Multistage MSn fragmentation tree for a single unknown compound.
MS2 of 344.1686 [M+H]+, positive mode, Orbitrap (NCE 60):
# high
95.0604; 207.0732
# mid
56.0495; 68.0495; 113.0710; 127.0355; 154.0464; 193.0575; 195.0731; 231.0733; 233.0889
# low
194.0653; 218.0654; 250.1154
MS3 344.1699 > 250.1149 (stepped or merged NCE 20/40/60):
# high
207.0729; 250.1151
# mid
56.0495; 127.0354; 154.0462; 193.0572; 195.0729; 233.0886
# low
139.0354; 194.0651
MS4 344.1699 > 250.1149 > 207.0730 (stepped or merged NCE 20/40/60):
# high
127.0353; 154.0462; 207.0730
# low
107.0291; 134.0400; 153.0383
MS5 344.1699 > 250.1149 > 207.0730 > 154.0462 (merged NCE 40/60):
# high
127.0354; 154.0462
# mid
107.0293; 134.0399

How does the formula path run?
C18H20F2N5+ -(C5H6N2)-> C13H14F2N3+ -(C2H5N)-> C11H9F2N2+ -(C3H3N)-> C8H6F2N+
Provide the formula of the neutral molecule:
C18H19F2N5
Structural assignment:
Cc1cn[nH]c1CNC1CCc2nc(-c3ccc(F)cc3F)cn2C1
